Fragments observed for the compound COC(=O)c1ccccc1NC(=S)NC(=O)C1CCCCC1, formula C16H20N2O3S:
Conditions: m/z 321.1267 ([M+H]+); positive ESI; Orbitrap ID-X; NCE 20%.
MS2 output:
5-30%: [111.0803 [C7H11O+] 162.0009 [C8H4NOS+] 179.0275 [C8H7N2OS+] 211.0537 [C9H11N2O2S+]]
30-100%: [83.0854 [C6H11+] 120.0443 [C7H6NO+] 128.1069 [C7H14NO+] 152.0705 [C8H10NO2+]]
